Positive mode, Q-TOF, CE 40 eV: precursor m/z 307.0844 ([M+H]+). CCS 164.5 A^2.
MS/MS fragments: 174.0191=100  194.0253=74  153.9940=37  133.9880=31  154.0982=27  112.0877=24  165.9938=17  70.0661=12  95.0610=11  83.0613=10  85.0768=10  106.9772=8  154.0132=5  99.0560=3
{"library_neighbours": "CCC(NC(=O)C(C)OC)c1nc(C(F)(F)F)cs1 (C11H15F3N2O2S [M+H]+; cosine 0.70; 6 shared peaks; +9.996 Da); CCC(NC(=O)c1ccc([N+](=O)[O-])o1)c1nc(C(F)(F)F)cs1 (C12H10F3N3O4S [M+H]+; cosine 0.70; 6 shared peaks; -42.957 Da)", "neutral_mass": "306.0762", "formula": "C11H13F3N4OS", "smiles": "CCC(NCc1noc(C)n1)c1nc(C(F)(F)F)cs1"}
